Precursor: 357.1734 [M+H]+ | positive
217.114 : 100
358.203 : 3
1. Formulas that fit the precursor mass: C16H30F2O2S2 (+1.7 ppm), C11H26ClFN8S (-3.5 ppm), C19H21FN4O2 (+3.6 ppm); 60 CHNOPSFCl formulas within 10 ppm
2. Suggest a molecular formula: C19H21FN4O2
3. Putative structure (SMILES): N#Cc1ccc(F)c(CN2CCCCC2c2nnc(C3CCCO3)o2)c1
4. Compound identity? 4-fluoro-3-[(2-{5-[(2R)-oxolan-2-yl]-1,3,4-oxadiazol-2-yl}piperidin-1-yl)methyl]benzonitrile
5. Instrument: Bruker timsTOF Pro 2
6. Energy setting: 20 eV
7. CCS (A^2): 201.2
